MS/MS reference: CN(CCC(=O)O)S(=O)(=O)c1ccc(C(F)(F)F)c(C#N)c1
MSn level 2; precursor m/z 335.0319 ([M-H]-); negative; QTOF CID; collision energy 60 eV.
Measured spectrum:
102.0352 (73)
112.0189 (47)
130.0096 (193)
139.0300 (455)
150.0158 (512)
159.0367 (999)
164.0196 (32)
170.0226 (786)
Collision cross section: 161.7
